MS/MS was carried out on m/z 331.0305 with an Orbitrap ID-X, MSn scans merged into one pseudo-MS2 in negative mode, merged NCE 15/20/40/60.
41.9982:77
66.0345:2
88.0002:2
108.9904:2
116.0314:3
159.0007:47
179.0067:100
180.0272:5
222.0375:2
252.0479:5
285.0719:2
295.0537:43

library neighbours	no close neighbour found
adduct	[M+Cl]-
neutral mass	296.0620
formula	C10H11F3N2O5
name	Trifluridine
smiles	FC(F)(F)c1cn(C2CC(O)C(CO)O2)c(=O)[nH]c1=O
